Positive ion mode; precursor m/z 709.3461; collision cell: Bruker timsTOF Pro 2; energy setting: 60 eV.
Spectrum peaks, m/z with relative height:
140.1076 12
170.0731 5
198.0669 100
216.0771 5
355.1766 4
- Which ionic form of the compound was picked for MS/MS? [2M+H]+
- Monoisotopic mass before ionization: 354.1692
- Molecular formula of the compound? C19H22N4O3
- Fragmentation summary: 355.1766 C19H23N4O3+; 198.0669 C11H8N3O+; 170.0731 C10H8N3+; 140.1076 C8H14NO+
- Unsaturation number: 11
- Can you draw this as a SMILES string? O=C(O)CCC1CCCCN1C(=O)c1cccc(Nc2cnccn2)c1
